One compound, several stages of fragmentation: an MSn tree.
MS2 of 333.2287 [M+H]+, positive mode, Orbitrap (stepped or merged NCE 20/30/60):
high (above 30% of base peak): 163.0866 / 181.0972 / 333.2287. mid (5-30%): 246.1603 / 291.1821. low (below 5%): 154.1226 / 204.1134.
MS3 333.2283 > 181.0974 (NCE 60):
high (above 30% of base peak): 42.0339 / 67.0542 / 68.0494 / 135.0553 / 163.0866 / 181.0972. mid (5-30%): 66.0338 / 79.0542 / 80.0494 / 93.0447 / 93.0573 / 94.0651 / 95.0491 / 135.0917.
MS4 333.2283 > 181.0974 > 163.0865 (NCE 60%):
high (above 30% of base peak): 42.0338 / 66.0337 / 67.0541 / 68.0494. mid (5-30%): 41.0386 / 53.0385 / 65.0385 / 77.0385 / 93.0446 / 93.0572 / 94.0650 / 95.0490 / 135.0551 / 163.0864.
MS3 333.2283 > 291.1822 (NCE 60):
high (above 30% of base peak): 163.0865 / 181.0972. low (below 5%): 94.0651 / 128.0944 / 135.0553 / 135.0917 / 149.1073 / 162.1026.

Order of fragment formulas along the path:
C18H29N4O2+ -(C9H16N2)-> C9H13N2O2+ -(H2O)-> C9H11N2O+
C18H29N4O2+ -(C3H6)-> C15H23N4O2+
{"formula": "C18H28N4O2", "smiles": "CC1CN(C(=O)c2nn(C)c3c2CCCC3)CC1N1CCOCC1"}
